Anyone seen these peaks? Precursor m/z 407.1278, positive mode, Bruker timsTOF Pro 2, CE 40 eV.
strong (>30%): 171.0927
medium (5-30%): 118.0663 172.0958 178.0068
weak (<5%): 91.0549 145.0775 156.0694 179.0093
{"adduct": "[M+H]+", "neutral_mass": "406.1197", "formula": "C22H19ClN4O2", "rdbe": "15", "groups": "amide; benzene ring; imidazole; aryl chloride", "smiles": "Cc1onc(-c2ccccc2Cl)c1C(=O)NC(C)c1nccn1-c1ccccc1"}
